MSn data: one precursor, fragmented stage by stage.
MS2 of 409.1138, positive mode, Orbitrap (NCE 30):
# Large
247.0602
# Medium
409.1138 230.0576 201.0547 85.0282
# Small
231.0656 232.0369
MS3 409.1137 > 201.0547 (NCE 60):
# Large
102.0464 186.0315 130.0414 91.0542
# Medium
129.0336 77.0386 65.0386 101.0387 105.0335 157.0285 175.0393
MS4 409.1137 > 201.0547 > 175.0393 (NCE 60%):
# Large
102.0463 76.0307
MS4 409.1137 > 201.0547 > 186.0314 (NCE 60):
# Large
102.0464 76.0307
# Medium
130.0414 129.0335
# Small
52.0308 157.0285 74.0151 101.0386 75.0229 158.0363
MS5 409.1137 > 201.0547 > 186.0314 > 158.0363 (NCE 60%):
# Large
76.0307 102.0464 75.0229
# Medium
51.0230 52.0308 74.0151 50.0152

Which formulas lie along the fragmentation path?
C19H21O10+ -(C7H12O7)-> C12H9O3+ -(C2H2)-> C10H7O3+
C19H21O10+ -(C7H12O7)-> C12H9O3+ -(CH3)-> C11H6O3+ -(CO)-> C10H6O2+
ADDUCT	[M+H]+
FORMULA	C19H20O10
CLASS	Organoheterocyclic compounds > Benzopyrans > 1-benzopyrans
SMILES	COc1c2ccoc2cc2oc(COC3OC(CO)C(O)C(O)C3O)cc(=O)c12
NAME	Khelloside
